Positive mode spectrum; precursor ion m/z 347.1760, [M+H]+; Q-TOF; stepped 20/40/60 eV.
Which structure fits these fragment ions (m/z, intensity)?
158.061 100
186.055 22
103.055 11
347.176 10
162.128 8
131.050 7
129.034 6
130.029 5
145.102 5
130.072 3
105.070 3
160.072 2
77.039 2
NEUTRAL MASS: 346.1681
PRECURSOR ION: C22H23N2O2+
FRAGMENTS: 186.055 C11H8NO2+, 162.128 C11H16N+, 158.061 C10H8NO+, 131.050 C9H7O+, 103.055 C8H7+
DIAGNOSTIC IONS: 77.039 = phenyl
FORMULA: C22H22N2O2
RDBE: 13
GROUPS: amide; lactam; benzene ring; pyrrolidine
SMILES: C=C1c2ccccc2C(=O)N1CC(=O)N1CCCC1c1cccc(C)c1
